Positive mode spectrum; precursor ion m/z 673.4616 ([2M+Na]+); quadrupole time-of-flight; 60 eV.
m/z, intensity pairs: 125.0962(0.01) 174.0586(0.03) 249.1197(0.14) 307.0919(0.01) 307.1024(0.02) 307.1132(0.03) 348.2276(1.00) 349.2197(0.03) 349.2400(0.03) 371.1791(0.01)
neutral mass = 325.2365
formula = C17H31N3O3
rdbe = 4
smiles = CC(C)OCC(=O)N1CCC(NC(=O)NC2CCCCC2)CC1
